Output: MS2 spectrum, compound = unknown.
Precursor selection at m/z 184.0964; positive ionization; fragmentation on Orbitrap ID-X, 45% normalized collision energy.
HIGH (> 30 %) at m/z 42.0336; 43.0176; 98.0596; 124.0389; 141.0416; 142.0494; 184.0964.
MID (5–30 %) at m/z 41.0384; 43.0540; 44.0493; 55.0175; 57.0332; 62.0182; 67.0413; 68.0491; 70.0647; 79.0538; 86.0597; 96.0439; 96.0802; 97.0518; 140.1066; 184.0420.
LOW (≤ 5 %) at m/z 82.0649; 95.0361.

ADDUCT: [M+H]+
FORMULA: C9H13NO3
SMILES: CC(C)Cc1nc(C)c(C(=O)O)o1
